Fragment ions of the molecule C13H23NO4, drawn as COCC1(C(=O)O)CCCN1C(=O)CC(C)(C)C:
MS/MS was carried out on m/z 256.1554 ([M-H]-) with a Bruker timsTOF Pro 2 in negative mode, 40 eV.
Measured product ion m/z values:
80.0509 / 0.09 = C5H6N-
81.0353 / 0.08 = C5H5O-
82.0665 / 0.12 = C5H8N-
97.0665 / 1.00 = C6H9O-
114.0915 / 0.03 = C6H12NO-
158.0818 / 0.13 = C7H12NO3-
